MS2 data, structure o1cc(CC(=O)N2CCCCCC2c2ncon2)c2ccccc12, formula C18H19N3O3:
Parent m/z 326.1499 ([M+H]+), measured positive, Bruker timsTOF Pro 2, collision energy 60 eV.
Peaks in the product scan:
[77.039, 231] <C6H5+>
[79.055, 21] <C6H7+>
[81.070, 31] <C6H9+>
[98.097, 796] <C6H12N+>
[102.047, 24] <C8H6+>
[103.055, 431] <C8H7+>
[131.049, 1000] <C9H7O+>
CCS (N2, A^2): 174.7
